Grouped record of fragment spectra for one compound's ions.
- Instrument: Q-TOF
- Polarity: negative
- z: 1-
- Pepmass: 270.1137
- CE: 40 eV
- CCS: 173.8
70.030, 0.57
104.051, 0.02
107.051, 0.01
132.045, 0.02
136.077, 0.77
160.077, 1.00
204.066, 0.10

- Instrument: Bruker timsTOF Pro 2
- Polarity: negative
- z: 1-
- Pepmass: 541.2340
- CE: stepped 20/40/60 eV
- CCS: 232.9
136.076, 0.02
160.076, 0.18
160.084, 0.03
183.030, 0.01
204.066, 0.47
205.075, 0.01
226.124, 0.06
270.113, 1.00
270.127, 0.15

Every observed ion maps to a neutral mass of 271.1210 from 270.1137 as [M-H]-, 271.1206 from 541.2340 as [2M-H]-.
- Chemical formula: C16H17NO3
- Major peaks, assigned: from the [2M-H]- precursor, 270.113 C16H16NO3-, 226.124 C15H16NO-, 204.066 C11H10NO3-, 160.076 C10H10NO-
- Molecular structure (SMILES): O=C(O)c1cccc(CNC(=O)C2CC3C=CC2C3)c1
